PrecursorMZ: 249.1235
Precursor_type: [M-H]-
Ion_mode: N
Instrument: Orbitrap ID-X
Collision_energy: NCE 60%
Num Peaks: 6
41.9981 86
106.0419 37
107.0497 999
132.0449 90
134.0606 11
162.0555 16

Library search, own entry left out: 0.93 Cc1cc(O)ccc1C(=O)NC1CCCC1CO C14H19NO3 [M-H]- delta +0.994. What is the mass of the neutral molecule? 250.1317. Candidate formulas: C7H19N6O2P (+0.3 ppm), C11H20F2N2S (-3.0 ppm), C13H18N2O3 (-3.9 ppm); 5 CHNOPSFCl formulas within 5 ppm. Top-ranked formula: C13H18N2O3. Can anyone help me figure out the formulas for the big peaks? 132.0449 C8H6NO-; 107.0497 C7H7O-; 41.9981 CNO-. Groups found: amide; phenol; benzene ring. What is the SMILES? Cc1cc(C(=O)NCCCCC(N)=O)ccc1O.
